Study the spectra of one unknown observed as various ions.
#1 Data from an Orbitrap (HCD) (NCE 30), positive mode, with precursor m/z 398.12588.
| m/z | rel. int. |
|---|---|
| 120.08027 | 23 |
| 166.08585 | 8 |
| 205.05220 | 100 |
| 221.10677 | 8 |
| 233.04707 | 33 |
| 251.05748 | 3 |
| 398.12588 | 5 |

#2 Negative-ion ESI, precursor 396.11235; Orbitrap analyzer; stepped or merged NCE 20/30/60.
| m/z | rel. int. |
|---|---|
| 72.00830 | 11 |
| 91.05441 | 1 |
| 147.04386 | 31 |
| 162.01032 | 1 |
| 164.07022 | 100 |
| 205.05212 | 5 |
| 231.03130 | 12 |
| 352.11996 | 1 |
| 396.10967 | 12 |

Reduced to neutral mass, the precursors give 397.1186 from 398.12588 as [M+H]+, 397.1196 from 396.11235 as [M-H]-.
FORMULA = C21H20ClN3O3
FRAGMENTS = from the [M-H]- precursor, 147.04386 C7H5N3O-
SMILES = Cc1[nH]nc(-c2ccc(Cl)cc2)c1CC(=O)NC(Cc1ccccc1)C(=O)O
